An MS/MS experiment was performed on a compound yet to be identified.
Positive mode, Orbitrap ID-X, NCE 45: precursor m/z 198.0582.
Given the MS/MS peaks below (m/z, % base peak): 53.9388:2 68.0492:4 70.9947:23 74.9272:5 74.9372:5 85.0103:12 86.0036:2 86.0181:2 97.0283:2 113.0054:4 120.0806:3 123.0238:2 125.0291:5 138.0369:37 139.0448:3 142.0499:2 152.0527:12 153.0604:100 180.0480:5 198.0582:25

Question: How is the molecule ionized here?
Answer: [M+H]+
Question: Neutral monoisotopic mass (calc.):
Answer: 197.0510
Question: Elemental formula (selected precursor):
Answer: C9H12NO2S+
Question: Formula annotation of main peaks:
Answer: 180.0480 C9H10NOS+, 153.0604 C8H11NS+, 152.0527 C8H10NS+, 138.0369 C7H8NS+, 125.0291 C6H7NS+
Question: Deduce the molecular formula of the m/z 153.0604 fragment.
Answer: C8H11NS+
Question: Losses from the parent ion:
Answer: H2O (water) to 180.0480, CH2O2 (formic acid (or H2O + CO)) to 152.0527, C2H4O2 (acetic acid) to 138.0369
Question: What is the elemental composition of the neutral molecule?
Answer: C9H11NO2S
Question: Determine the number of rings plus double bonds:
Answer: 5
Question: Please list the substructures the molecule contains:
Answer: carboxylic acid; thiazole
Question: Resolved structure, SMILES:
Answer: Cc1nc(C2CC2)sc1CC(=O)O
